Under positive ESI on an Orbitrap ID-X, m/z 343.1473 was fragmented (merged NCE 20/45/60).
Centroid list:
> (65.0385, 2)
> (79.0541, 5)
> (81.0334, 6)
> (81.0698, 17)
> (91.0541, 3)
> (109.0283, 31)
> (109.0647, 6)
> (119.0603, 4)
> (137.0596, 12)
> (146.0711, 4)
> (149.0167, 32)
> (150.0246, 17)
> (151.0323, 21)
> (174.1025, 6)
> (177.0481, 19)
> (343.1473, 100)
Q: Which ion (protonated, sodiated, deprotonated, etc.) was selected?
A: [M+H]+
Q: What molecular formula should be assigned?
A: C19H22N2O2S
Q: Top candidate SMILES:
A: CCC(C)Oc1ccc(OCCSc2nc3ccccc3[nH]2)cc1
